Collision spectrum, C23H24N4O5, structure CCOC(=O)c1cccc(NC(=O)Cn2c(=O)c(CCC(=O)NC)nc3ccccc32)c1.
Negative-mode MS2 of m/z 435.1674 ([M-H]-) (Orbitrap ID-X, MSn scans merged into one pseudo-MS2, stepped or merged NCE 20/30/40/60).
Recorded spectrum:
major (>30%): 187.0875
moderate (5-30%): 172.0640,244.1085,230.0931,435.1669
minor (<5%): 212.0826,157.0770,173.0718
